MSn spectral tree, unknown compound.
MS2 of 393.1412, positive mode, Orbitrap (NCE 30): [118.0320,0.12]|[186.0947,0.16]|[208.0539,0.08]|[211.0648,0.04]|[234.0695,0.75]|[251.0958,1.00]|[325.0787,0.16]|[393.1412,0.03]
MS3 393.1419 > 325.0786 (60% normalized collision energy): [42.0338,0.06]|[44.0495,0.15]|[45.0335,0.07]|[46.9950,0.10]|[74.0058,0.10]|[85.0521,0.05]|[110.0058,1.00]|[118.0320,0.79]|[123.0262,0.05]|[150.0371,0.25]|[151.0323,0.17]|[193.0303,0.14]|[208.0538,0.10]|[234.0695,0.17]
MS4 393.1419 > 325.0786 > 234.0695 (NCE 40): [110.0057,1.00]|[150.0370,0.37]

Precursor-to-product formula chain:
C18H25N4O2S2+ -(C5H8)-> C13H17N4O2S2+ -(C2H5NOS)-> C11H12N3OS+
{"adduct": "[M+H]+", "formula": "C18H24N4O2S2", "smiles": "O=C(CSC1CCCC1)NCCn1nc(-c2cccs2)n(C2CC2)c1=O"}
